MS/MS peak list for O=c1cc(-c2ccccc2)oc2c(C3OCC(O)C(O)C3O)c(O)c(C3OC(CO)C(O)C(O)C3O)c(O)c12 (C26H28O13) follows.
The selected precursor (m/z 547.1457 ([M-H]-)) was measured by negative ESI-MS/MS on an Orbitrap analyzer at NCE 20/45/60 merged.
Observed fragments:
547.1455 51
427.1029 30
367.0813 54
349.0709 16
337.0709 100
309.0761 35
281.0808 46
280.0732 17
